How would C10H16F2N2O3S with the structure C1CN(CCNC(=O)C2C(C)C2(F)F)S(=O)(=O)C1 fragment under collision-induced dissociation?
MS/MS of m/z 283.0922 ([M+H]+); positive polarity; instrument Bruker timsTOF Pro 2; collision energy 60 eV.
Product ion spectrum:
strong (30-100%)	69.0340 / 71.0296 / 112.0765
medium (5-30%)	65.0203 / 79.0183 / 84.0817 / 91.0363 / 99.0247 / 119.0312 / 148.0426
weak (0-5%)	77.0404 / 94.0661 / 120.0126
